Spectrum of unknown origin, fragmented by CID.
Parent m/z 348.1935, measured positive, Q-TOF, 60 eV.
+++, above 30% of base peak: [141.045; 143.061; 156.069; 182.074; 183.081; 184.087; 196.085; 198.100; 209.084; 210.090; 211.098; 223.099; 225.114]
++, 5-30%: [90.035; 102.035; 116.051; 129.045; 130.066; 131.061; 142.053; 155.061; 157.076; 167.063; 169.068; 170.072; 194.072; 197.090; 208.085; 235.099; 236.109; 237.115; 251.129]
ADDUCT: [M+H]+
FORMULA: C19H21N7
GROUPS: aniline nitrogen; benzene ring; piperidine; pyrazole; pyrimidine
SMILES: C1(Cn2cncn2)CCCN(c2nc3cc(C)nn3c3ccccc23)C1
